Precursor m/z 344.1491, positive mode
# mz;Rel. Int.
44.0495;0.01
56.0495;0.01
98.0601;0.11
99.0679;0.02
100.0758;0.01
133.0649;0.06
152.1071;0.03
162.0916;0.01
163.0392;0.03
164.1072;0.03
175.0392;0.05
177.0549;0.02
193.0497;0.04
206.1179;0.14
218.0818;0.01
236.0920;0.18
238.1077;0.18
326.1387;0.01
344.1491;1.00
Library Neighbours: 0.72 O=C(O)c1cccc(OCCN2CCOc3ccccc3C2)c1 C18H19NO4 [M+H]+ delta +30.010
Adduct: [M+H]+
Candidate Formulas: C17H23F2NO2S (+0.2 ppm), C19H21NO5 (-0.4 ppm), C10H23F2N7S2 (-1.8 ppm), C14H22ClN5O3 (+2.1 ppm); 26 CHNOPSFCl formulas within 5 ppm
Formula: C19H21NO5
Precursor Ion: C19H22NO5+
Fragments: 238.1077 C12H16NO4+; 236.0920 C12H14NO4+; 206.1179 C12H16NO2+; 133.0649 C9H9O+; 98.0601 C5H8NO+
Smiles: O=C(O)c1ccc(OCC(O)CN2CCOc3ccccc3C2)cc1
Instrument: Orbitrap ID-X
Collision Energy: NCE 20%
